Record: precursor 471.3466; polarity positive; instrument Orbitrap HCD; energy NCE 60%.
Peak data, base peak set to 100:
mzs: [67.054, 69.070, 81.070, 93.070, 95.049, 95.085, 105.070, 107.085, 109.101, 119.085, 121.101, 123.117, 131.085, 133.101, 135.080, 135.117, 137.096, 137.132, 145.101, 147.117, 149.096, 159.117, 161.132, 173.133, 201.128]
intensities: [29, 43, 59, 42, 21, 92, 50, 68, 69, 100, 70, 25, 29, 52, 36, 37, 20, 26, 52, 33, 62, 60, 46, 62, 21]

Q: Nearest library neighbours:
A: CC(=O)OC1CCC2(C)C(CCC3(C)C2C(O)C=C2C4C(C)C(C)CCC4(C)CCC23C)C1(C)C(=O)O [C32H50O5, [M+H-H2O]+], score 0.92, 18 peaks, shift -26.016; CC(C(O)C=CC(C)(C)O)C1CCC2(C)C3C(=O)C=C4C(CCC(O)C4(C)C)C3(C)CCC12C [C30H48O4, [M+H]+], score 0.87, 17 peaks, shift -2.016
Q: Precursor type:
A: [M+H]+
Q: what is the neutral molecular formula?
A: C30H46O4
Q: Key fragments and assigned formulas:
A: 121.101 C9H13+; 119.085 C9H11+; 95.085 C7H11+
